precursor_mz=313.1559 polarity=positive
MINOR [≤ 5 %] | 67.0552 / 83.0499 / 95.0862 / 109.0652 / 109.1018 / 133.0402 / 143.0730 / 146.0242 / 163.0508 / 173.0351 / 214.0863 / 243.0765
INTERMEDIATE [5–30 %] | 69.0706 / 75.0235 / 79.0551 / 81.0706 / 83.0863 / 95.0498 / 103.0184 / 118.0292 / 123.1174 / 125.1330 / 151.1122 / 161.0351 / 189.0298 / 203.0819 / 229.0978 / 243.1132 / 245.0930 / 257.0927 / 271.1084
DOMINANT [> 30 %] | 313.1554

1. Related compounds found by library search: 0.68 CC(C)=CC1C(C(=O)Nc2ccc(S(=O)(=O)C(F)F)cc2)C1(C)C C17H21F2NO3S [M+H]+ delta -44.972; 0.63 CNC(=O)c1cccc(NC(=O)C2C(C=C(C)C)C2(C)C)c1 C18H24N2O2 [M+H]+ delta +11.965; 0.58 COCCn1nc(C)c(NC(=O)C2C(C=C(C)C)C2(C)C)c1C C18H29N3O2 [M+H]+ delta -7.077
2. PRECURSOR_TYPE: [M+H]+
3. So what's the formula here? C18H20N2O3
4. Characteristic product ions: 69.0706 = prenyl cation
5. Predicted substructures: amide; imide; benzene ring
6. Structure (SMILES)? CC1(C)C(C=C(C)C)C1C(=O)Nc1ccc2c(c1)C(=O)NC2=O
7. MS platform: Bruker timsTOF Pro 2
8. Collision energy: 20/40/60 eV combined
9. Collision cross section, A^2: 179.1
